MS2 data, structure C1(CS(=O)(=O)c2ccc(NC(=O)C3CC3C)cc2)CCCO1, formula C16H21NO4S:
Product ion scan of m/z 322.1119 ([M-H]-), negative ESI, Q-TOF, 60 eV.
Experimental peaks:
30-100%	91.044 [C6H5N-] 173.085 [C11H11NO-] 118.030 [C7H4NO-]
5-30%	107.038 134.025 90.036 [C6H4N-]
0-5%	81.035 [C5H5O-]
Ion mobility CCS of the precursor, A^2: 181.7
